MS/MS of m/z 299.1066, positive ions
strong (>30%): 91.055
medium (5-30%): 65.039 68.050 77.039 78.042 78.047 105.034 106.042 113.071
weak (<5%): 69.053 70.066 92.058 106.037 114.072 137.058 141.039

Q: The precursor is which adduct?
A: [M+H-CH3OH]+
Q: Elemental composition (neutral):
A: C14H22N2O5S
Q: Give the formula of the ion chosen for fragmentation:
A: C13H19N2O4S+
Q: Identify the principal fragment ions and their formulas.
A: 105.034 C7H5O+; 91.055 C7H7+; 77.039 C6H5+
Q: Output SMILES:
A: COCCN(C(C)C(N)=O)S(=O)(=O)c1ccc(OC)c(C)c1
Q: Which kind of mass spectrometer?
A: Bruker timsTOF Pro 2
Q: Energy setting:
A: 60 eV
Q: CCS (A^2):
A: 169.4
